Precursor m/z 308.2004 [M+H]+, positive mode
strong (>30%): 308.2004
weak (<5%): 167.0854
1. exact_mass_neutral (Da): 307.1936
2. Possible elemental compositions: C11H23F2N7O (-0.3 ppm), C13H29N3O3S (+0.5 ppm), C21H25NO (-1.6 ppm); 6 CHNOPSFCl formulas within 5 ppm
3. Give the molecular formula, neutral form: C21H25NO
4. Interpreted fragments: 167.0854 C13H11+
5. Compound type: Benzenoids > Benzene and substituted derivatives > Diphenylmethanes
6. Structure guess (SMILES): CN1C2CCC1CC(OC(c1ccccc1)c1ccccc1)C2
7. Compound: benztropine
8. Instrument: Orbitrap ID-X
9. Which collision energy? NCE 20
